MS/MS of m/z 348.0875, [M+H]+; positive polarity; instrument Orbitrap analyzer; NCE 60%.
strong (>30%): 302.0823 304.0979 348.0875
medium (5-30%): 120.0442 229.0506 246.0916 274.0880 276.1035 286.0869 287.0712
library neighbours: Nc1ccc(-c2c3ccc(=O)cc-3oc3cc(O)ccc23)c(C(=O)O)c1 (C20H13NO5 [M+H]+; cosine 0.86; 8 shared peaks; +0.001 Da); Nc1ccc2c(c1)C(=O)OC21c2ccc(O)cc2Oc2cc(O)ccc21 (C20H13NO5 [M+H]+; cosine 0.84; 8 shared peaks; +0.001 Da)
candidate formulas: C13H13N7O3S (+0.5 ppm), C20H13NO5 (+2.5 ppm), C8H20Cl2N7O2P (+2.6 ppm), C18H18FNOS2 (-3.3 ppm), C11H23FNO4PS2 (+3.5 ppm); 46 CHNOPSFCl formulas within 5 ppm
formula: C20H13NO5
fragments: 304.0979 C19H14NO3+; 302.0823 C19H12NO3+; 286.0869 C19H12NO2+
smiles: Nc1ccc2c(c1)C1(OC2=O)c2ccc(O)cc2Oc2cc(O)ccc21
name: 6-Aminofluorescein
